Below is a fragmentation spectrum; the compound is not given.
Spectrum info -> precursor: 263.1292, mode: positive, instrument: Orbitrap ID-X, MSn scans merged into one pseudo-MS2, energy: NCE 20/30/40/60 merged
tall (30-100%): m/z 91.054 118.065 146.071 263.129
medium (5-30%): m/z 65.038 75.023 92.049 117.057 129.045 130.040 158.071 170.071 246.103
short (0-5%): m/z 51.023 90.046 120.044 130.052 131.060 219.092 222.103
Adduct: [M+H]+
Molecular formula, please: C16H14N4
Connectivity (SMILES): c1cncc(C2CC2Nc2ncnc3ccccc23)c1
